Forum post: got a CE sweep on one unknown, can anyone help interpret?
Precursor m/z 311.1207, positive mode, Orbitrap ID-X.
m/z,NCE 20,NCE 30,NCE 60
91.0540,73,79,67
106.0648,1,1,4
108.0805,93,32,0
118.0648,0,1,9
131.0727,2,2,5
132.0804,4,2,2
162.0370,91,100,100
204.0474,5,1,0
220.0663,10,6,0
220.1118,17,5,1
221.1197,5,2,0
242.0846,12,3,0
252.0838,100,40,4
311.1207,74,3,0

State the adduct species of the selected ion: [M+H]+. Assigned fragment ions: 162.0370 C9H8NS+; 108.0805 C7H10N+; 91.0540 C7H7+. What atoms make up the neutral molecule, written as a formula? C18H18N2OS. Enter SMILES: C(NC(=O)CSc1cn(C)c2ccccc12)c1ccccc1.
